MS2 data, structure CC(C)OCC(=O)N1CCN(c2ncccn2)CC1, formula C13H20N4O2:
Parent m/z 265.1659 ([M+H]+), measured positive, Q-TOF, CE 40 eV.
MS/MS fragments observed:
80.050 3
95.061 4
96.057 3
102.055 13
122.072 100
148.087 10
163.098 2
165.114 16
175.098 3
223.119 2
